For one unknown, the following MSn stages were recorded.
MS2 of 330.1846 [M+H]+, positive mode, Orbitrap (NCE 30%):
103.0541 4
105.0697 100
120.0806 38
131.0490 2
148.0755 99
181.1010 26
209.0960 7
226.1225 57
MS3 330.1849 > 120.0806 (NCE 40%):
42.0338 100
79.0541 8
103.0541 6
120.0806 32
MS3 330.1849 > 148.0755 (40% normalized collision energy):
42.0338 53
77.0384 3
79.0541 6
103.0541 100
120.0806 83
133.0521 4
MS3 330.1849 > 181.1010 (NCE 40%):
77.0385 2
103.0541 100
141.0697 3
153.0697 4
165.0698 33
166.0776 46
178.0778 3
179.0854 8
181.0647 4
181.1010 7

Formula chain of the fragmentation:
C23H24NO+ -(C15H14O)-> C8H10N+
C23H24NO+ -(C14H14)-> C9H10NO+
C23H24NO+ -(C9H11NO)-> C14H13+
formula	C23H23NO
name	2,2-diphenyl-N-(1-phenylethyl)propanamide
smiles	CC(NC(=O)C(C)(c1ccccc1)c1ccccc1)c1ccccc1
